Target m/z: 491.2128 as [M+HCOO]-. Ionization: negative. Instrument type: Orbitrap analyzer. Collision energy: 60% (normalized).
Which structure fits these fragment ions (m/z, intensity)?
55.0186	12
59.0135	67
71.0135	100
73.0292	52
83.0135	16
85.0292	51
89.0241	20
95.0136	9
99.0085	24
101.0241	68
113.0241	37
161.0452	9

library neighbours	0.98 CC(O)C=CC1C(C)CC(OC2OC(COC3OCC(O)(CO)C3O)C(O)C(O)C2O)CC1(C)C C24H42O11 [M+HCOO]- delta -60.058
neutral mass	446.2152
formula	C21H34O10
diagnostic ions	113.0241 = hexuronic-acid or hexose ring fragment; 59.0135 = acetate or sugar cross-ring ion
smiles	C12CC(CC=C1COC1OC(COC3OCC(O)(CO)C3O)C(O)C(O)C1O)C2(C)C
